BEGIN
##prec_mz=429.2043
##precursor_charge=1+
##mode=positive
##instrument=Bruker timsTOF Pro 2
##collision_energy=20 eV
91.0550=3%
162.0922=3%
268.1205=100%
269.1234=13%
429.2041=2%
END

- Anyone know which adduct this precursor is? [M+H]+
- Neutral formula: C24H24N6O2
- Translate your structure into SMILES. c1(C(C)N(Cc2ccccc2)C(=O)c2nc3nccc(C)n3n2)cccc(NC(C)=O)c1
